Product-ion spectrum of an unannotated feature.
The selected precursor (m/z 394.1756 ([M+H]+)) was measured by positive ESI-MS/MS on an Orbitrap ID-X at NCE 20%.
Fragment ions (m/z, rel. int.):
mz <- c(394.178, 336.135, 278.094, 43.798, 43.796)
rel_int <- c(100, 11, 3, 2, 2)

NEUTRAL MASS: 393.1689
PRECURSOR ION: C22H24N3O4+
FRAGMENTS: 336.135 C19H18N3O3+; 278.094 C16H12N3O2+
FORMULA: C22H23N3O4
RDBE: 13
CLASS: Benzodiazines
GROUPS: methoxy; aniline nitrogen; benzene ring; pyrimidine; alkyne
SMILES: C#Cc1cccc(Nc2ncnc3cc(OCCOC)c(OCCOC)cc23)c1
NAME: Erlotinib
